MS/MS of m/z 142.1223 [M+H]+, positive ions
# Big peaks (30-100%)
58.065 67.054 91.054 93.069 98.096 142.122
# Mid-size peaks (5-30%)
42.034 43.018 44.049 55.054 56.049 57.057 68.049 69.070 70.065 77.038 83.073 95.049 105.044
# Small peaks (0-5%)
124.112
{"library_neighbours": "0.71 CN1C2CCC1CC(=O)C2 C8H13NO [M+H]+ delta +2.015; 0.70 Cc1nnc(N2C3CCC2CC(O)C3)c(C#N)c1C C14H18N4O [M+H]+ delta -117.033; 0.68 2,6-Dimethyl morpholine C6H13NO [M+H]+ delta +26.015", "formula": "C8H15NO", "class": "Tropane alkaloids", "np_class": "Alkaloids; Ornithine alkaloids; Tropane alkaloids", "name": "Tropine", "smiles": "CN1C2CCC1CC(O)C2", "main_family": "Solanaceae", "instrument": "Orbitrap ID-X", "collision_energy": "60% (normalized)"}
